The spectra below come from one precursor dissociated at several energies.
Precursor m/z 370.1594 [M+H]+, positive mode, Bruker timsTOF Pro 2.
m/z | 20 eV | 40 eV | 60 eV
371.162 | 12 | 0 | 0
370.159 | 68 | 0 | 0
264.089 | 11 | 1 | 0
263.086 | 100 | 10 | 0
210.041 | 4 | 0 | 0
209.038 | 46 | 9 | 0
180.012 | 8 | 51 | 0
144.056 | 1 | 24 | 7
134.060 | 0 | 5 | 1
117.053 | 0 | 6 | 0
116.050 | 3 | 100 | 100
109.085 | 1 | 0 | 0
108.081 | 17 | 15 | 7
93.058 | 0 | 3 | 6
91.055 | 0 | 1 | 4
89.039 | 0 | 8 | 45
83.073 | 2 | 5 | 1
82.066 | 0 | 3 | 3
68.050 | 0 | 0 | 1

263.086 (C13H15N2O2S+) dominates at low energy and 116.050 (C8H6N+) at high energy.
{"fragments": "263.086 C13H15N2O2S+; 180.012 C8H6NO2S+; 116.050 C8H6N+; 108.081 C7H10N+; 89.039 C7H5+", "formula": "C20H23N3O2S", "smiles": "C1CC(Nc2cccc(C)c2)CCN1S(=O)(=O)c1ccc(C#N)c(C)c1"}
